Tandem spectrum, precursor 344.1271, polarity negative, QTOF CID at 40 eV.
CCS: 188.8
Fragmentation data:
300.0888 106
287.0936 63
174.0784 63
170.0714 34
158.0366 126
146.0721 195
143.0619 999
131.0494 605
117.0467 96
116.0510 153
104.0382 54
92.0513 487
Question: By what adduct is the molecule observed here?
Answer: [M-H]-
Question: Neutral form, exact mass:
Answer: 345.1338
Question: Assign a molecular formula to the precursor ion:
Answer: C18H14N7O-
Question: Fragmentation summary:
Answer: 174.0784 C8H8N5-, 143.0619 C9H7N2-, 92.0513 C6H6N-
Question: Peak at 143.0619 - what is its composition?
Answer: C9H7N2-
Question: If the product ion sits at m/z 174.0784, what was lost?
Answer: C10H6N2O
Question: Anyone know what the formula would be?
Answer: C18H15N7O
Question: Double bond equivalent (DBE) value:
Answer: 15
Question: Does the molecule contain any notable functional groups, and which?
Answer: amide; benzene ring; pyrazole
Question: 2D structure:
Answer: Cn1nnnc1-c1cccc(NC(=O)c2cnn(-c3ccccc3)c2)c1
